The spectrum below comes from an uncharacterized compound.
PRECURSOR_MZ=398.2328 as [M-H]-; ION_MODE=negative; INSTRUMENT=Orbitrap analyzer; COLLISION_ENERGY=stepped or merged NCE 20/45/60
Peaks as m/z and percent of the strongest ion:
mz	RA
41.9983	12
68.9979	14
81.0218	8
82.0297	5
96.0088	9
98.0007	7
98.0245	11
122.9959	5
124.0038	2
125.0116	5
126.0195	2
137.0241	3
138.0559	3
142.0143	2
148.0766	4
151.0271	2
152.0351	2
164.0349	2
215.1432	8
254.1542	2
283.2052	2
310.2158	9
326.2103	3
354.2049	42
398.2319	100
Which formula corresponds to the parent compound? C24H33NO4
State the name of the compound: Altersetin
Identify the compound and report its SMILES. CC=CC=CC1C=CC2CC(C)CCC2C1(C)C(O)=C1C(=O)NC(C(C)O)C1=O
